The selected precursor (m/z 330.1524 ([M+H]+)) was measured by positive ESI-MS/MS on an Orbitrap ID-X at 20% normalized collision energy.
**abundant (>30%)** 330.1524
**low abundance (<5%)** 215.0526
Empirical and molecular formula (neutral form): C19H23NO2S
Which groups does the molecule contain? sulfone; tertiary amine; benzene ring
Proposed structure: CN(C)CCCC1c2ccccc2-c2ccccc2CS1(=O)=O
